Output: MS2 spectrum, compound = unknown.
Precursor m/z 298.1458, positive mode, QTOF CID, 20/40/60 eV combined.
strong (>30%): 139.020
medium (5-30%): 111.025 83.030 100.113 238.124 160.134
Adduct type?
[M+H]+
Neutral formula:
C15H20FNO4
Compound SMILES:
CCC(C)CC(NC(=O)c1ccc(O)c(F)c1)C(=O)OC
